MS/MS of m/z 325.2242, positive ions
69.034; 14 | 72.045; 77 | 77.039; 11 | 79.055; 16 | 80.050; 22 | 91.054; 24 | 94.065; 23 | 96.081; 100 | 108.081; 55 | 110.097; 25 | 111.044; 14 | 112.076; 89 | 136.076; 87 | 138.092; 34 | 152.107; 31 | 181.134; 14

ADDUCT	[M+H]+
NEUTRAL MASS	324.2161
FORMULA	C16H28N4O3
SMILES	C1CCC(O)(CC(=O)N(C)C)CN1Cc1nc(CC(C)C)no1
INSTRUMENT	Bruker timsTOF Pro 2
COLLISION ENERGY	60 eV
CCS	181.4
